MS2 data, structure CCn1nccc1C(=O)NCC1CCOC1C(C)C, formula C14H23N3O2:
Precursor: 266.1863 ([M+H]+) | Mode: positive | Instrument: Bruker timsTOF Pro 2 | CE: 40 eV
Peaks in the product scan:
67.0540/0.060 "C5H7+", 81.0696/0.045 "C6H9+", 83.0854/0.042 "C6H11+", 95.0241/1.000 "C4H3N2O+", 97.0761/0.030 "C5H9N2+", 109.1015/0.077 "C8H13+", 112.0510/0.051 "C4H6N3O+", 123.0553/0.061 "C6H7N2O+", 124.0517/0.054 "C5H6N3O+", 126.1282/0.039 "C8H16N+"
Collision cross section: 167.2
